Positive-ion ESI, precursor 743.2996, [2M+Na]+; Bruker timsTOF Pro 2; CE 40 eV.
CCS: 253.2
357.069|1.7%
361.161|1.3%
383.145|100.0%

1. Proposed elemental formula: C16H20N6O4
